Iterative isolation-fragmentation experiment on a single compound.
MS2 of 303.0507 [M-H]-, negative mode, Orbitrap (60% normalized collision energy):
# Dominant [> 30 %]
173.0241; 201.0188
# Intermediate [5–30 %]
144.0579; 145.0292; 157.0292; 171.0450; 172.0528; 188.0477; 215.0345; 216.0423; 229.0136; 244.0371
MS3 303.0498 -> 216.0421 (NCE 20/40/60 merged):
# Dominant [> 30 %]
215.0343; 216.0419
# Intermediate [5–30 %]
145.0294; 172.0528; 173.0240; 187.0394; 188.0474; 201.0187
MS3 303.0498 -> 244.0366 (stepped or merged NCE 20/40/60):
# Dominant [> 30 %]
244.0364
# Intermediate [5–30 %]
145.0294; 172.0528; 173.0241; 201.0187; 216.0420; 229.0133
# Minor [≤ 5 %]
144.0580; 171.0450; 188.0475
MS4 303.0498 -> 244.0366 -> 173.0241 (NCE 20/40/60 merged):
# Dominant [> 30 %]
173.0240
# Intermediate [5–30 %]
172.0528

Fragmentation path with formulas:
C15H11O7- -(C3H3O3)-> C12H8O4-
C15H11O7- -(C2H3O2)-> C13H8O5- -(C3H3O2)-> C10H5O3-
1. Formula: C15H12O7
2. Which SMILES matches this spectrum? COc1cc2oc3c(c(=O)c2c(C(=O)O)c1O)COC(C)=C3
3. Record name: 8-hydroxy-7-methoxy-3-methyl-10-oxo-1H-pyrano[4,3-b]chromene-9-carboxylic acid
